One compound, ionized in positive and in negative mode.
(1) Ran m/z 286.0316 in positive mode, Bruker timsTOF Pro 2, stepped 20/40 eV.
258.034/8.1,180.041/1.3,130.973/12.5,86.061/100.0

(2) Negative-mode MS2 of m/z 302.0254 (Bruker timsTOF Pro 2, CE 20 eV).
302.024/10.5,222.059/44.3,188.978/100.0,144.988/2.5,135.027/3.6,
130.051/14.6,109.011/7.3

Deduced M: 303.0349 from 286.0316 as [M+H-H2O]+; 303.0327 from 302.0254 as [M-H]-.
{"formula": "C12H14ClNO4S", "fragments": "from the [M-H]- precursor, 222.059 C11H12NO2S-, 130.051 C5H8NO3-, 109.011 C6H5S-", "smiles": "O=C(O)C1COCCN1C(=O)CCc1ccc(Cl)s1", "name": "4-[3-(5-chlorothiophen-2-yl)propanoyl]morpholine-3-carboxylic acid"}
